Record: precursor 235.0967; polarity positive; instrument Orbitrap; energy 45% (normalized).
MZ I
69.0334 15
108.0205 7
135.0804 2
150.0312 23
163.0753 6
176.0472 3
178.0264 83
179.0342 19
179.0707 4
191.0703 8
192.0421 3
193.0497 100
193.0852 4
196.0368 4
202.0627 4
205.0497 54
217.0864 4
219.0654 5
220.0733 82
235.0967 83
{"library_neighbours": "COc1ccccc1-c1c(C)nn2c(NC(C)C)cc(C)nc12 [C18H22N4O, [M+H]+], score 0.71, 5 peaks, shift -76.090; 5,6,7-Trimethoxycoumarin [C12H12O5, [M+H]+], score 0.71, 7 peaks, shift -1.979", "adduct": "[M+H]+", "formula": "C13H14O4", "fragments": "220.0733 C12H12O4+; 193.0497 C10H9O4+; 178.0264 C9H6O4+", "smiles": "CC1CC(=O)c2c(OC)cc3c(c2O1)CCO3", "name": "Antibiotic LL-D253gamma"}
